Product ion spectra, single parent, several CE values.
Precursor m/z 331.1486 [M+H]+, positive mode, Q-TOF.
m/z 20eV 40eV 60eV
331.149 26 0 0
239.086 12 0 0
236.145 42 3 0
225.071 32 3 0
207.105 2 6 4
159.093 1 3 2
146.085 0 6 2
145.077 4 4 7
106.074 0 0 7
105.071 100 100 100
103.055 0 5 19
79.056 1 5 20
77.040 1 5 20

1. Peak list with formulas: 239.086 C11H15N2O2S+, 236.145 C17H18N+, 105.071 C8H9+, 103.055 C8H7+, 79.056 C6H7+, 77.040 C6H5+
2. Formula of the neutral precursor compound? C18H22N2O2S
3. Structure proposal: Cc1cccc(CNc2cccc3c2CCN(S(C)(=O)=O)C3)c1
